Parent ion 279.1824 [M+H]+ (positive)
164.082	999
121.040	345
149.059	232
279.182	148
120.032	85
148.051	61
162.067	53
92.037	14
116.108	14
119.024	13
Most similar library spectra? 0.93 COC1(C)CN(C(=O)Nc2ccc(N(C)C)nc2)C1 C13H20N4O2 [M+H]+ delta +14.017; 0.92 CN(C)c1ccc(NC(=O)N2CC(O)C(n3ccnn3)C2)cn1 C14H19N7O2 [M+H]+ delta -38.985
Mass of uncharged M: 278.1743
Empirical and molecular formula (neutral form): C14H22N4O2
Give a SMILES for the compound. CC1CN(C(=O)Nc2ccc(N(C)C)nc2)CC(C)O1
Which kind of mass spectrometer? Bruker timsTOF Pro 2
CE: 20/40/60 eV combined
Collision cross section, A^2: 173.6
